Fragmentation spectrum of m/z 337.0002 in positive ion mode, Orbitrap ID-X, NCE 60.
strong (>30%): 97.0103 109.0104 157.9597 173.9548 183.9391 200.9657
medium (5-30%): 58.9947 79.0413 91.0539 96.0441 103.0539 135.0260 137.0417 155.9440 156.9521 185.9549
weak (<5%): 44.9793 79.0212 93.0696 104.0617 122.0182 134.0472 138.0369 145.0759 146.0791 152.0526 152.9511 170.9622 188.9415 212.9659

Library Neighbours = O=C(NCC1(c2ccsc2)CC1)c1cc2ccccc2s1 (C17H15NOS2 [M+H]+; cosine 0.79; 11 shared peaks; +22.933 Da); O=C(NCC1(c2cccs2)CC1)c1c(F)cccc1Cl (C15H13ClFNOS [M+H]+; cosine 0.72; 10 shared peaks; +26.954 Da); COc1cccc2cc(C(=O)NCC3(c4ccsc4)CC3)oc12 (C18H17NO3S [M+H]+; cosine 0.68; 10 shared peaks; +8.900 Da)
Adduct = [M+H]+
Neutral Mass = 335.9932
Formula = C14H13BrN2OS
Fragments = 200.9657 C6H6BrN2O+, 185.9549 C6H5BrNO+, 183.9391 C6H3BrNO+, 157.9597 C5H5BrN+, 155.9440 C5H3BrN+, 137.0417 C8H9S+, 109.0104 C6H5S+, 97.0103 C5H5S+
Smiles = C1(CNC(=O)c2cncc(Br)c2)(c2ccsc2)CC1
